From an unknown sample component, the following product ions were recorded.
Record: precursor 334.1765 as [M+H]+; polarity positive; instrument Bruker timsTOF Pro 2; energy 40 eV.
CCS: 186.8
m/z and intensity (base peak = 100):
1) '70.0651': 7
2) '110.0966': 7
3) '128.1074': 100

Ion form [M+H]+; neutral M computed as 334.1765 - 1.0073 = 333.1692.
Formula: C17H23N3O4, +1.1 ppm, RDBE 8 (one of 33 candidates at 10 ppm).
Fragment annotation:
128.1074 C7H14NO+, loss of C10H10N2O3
110.0966 C7H12N+, loss of C10H12N2O4
70.0651 C4H8N+, loss of C13H16N2O4
So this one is 4-{[3-(3,4-dimethoxyphenyl)-1,2,4-oxadiazol-5-yl]methyl}-2,5-dimethylmorpholine, C17H23N3O4, with SMILES COc1ccc(-c2noc(CN3CC(C)OCC3C)n2)cc1OC.
